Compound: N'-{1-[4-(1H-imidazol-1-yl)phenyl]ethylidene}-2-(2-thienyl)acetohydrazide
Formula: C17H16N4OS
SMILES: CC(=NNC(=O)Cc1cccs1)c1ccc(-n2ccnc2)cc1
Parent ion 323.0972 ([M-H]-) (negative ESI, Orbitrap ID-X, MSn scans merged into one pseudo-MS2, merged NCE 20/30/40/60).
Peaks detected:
41.9982 <7> (CNO-) / 49.0082 <13> / 56.9803 <3> / 61.0083 <3> / 67.0301 <43> (C3H3N2-) / 68.9804 <13> / 90.0350 <3> / 93.9883 <3> / 94.9961 <76> (C5H3S-) / 97.0113 <3> (C5H5S-) / 118.0663 <3> (C8H8N-) / 122.9907 <60> (C6H3OS-) / 131.0615 <22> (C8H7N2-) / 156.0568 <12> / 169.0771 <14> (C11H9N2-) / 171.0926 <100> / 197.0832 <74> (C11H9N4-) / 199.0983 <64> (C11H11N4-) / 225.0778 <16> (C12H9N4O-) / 323.0962 <49> (C17H15N4OS-)
